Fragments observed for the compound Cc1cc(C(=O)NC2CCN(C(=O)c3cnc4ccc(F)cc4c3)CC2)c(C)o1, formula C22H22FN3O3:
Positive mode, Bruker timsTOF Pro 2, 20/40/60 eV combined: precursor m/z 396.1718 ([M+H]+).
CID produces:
above 30% of base peak: 123.045
5-30%: 146.041; 174.036; 396.172
below 5%: 81.034; 148.057; 176.052
CCS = 201.3
